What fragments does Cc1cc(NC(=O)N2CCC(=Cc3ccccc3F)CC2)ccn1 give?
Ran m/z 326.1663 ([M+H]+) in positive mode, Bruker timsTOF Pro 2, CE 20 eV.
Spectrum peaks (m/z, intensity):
msms = {135.0561: (100, "C7H7N2O+"), 192.1188: (38, "C12H15FN+"), 326.1667: (37, "C19H21FN3O+")}
CCS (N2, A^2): 188.1
